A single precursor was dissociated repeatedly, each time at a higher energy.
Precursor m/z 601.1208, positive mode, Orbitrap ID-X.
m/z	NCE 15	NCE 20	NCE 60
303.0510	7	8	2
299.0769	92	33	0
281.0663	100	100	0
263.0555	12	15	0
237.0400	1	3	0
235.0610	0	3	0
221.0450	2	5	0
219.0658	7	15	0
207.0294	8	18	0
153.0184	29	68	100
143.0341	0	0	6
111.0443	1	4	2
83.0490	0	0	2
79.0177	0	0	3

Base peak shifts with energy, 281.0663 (C13H13O7+) first, then 153.0184 (C7H5O4+) at the top of the ramp.
{"adduct": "[M+H]+", "fragments": "299.0769 C13H15O8+; 281.0663 C13H13O7+; 263.0555 C13H11O6+; 219.0658 C12H11O4+; 207.0294 C10H7O5+; 153.0184 C7H5O4+", "formula": "C28H24O15", "class": "Flavonoids / Flavonoid glycosides", "name": "2''-O-Galloylquercitrin", "smiles": "c1c(O)cc(O)c2c(=O)c(OC3OC(C)C(O)C(O)C3OC(=O)c3cc(O)c(O)c(O)c3)c(-c3ccc(O)c(O)c3)oc12"}
